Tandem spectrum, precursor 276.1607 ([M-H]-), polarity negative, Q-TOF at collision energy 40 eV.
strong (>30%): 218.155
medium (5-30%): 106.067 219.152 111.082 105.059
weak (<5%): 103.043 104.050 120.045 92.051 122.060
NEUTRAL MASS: 277.1678
FORMULA: C16H23NO3
PRECURSOR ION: C16H22NO3-
SMILES: CC1CCCC(OCc2cccc(NC(=O)CO)c2)C1
